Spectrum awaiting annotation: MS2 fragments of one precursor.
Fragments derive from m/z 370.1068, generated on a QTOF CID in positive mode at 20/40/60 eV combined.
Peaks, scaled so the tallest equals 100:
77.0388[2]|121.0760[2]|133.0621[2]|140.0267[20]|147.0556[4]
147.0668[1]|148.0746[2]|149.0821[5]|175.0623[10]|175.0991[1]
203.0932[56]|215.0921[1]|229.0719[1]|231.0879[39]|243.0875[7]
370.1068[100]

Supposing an [M+H]+ ion, M works out to 370.1068 - 1.0073 = 369.0995 Da.
Formula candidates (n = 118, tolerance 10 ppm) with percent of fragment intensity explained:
C15H19N3O6S +0.2 ppm, 100%
C18H16ClN5O2 +0.7 ppm, 100%
C13H17Cl2N9 +3.1 ppm, 100%
The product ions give C18H16ClN5O2 and C13H17Cl2N9 the same support; formula: C18H16ClN5O2 (+0.7 ppm, RDBE 13).
Taking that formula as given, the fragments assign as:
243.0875 C12H11N4O2+, loss of C6H6ClN
231.0879 C11H11N4O2+, loss of C7H6ClN
203.0932 C10H11N4O+, loss of C8H6ClNO
175.0623 C8H7N4O+, loss of C10H10ClNO
149.0821 C7H9N4+, loss of C11H8ClNO2
140.0267 C7H7ClN+, loss of C11H10N4O2
Explained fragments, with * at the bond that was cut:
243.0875 *CC(CC(*)=O)C(=O)Nc1cnc2[nH]nc(C)c2c1
231.0879 *C(=O)CC(*)C(=O)Nc1cnc2[nH]nc(C)c2c1
175.0623 *C(=O)Nc1cnc2[nH]nc(C)c2c1
149.0821 *Nc1cnc2[nH]nc(C)c2c1
The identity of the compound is Cc1n[nH]c2ncc(NC(=O)C3CC(=O)N(c4ccccc4Cl)C3)cc12, formula C18H16ClN5O2.
Other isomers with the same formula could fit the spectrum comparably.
